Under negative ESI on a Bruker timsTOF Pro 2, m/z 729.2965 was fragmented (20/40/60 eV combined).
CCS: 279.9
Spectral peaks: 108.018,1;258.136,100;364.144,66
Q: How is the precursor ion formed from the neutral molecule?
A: [2M-H]-
Q: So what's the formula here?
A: C16H23N5O3S
Q: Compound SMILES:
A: CS(=O)(=O)CCn1ccc(NC(=O)c2cc(C3CCCCC3)n[nH]2)n1
